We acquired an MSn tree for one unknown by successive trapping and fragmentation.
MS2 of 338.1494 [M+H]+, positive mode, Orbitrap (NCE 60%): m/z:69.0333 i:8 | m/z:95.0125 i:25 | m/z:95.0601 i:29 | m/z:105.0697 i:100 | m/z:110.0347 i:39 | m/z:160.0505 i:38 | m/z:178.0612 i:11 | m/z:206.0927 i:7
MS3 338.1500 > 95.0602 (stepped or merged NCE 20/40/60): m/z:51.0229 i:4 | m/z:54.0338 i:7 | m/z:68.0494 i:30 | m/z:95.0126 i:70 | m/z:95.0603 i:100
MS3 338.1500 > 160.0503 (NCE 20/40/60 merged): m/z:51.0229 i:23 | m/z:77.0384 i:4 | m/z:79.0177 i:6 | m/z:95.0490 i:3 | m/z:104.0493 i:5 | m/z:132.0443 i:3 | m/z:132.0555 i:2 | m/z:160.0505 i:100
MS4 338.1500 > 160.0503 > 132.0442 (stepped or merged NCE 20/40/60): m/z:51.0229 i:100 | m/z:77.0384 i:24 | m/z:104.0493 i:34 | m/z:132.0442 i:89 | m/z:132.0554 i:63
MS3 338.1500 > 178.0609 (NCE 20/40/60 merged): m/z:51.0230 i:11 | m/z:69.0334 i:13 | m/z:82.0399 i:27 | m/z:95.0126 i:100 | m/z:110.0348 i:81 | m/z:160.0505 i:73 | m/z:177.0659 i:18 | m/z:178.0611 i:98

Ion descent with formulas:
C19H20N3O3+ -(C14H13NO3)-> C5H7N2+
C19H20N3O3+ -(C11H14O2)-> C8H6N3O+ -(N2)-> C8H6NO+
C19H20N3O3+ -(C11H12O)-> C8H8N3O2+
1. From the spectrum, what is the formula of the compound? C19H19N3O3
2. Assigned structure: Cc1ccccc1CC(=O)N1CCC(c2noc(-c3ccco3)n2)C1
